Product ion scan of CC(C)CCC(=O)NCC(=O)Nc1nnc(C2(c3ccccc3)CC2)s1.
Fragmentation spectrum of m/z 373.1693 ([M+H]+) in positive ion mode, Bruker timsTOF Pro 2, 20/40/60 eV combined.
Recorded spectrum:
115.0553  4% "C9H7+" / 117.0708  7% "C9H9+" / 143.0738  6% / 176.0538  6% / 189.0362  6% / 218.0759  100% "C11H12N3S+" / 275.0973  4% "C13H15N4OS+" / 373.1702  11% "C19H25N4O2S+"
CCS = 197.1
